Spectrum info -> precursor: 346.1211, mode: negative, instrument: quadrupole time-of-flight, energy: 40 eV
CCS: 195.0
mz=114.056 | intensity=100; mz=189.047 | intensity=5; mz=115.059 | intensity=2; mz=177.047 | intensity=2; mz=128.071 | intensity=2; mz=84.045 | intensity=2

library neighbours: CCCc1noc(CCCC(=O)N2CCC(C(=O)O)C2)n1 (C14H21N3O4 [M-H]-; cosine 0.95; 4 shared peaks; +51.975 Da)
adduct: [M-H]-
candidate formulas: C17H18FN3O4 (+0.7 ppm), C11H19FN7O3P (+3.7 ppm), C9H25N5O5S2 (-3.8 ppm), C14H22FN3O4S (-9.0 ppm); 74 CHNOPSFCl formulas within 10 ppm
formula: C17H18FN3O4
fragments: 189.047 C10H6FN2O-, 114.056 C5H8NO2-
smiles: O=C(O)C1CCN(C(=O)CCCc2nc(-c3ccc(F)cc3)no2)C1
